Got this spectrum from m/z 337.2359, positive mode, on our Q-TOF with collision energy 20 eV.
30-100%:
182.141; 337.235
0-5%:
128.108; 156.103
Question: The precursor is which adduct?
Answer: [M+H]+
Question: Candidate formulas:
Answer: C13H29FN6O3 (+0.3 ppm), C14H33N4O3P (-1.2 ppm), C16H28N6O2 (+3.7 ppm), C24H29F (+9.8 ppm); 18 CHNOPSFCl formulas within 10 ppm
Question: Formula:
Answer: C16H28N6O2
Question: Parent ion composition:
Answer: C16H29N6O2+
Question: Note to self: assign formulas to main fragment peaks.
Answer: 182.141 C8H16N5+
Question: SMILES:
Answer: n1(C)c(C)nnc1N1CCN(C(=O)C(C)NC(=O)C(C)(C)C)CC1
Question: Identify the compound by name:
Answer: N-{1-[4-(4,5-dimethyl-4H-1,2,4-triazol-3-yl)piperazin-1-yl]-1-oxopropan-2-yl}-2,2-dimethylpropanamide
